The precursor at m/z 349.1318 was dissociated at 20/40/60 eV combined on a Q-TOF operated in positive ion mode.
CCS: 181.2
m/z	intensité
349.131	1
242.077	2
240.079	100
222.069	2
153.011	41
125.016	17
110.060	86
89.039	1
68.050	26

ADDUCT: [M+H]+
FORMULA: C18H21ClN2O3
PRECURSOR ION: C18H22ClN2O3+
FRAGMENTS: 240.079 C12H15ClNO2+, 153.011 C8H6ClO+, 125.016 C7H6Cl+, 110.060 C6H8NO+, 68.050 C4H6N+
SMILES: Cc1noc(C)c1COC1CCN(C(=O)c2cccc(Cl)c2C)C1
NAME: 4-({[1-(3-chloro-2-methylbenzoyl)pyrrolidin-3-yl]oxy}methyl)-3,5-dimethyl-1,2-oxazole
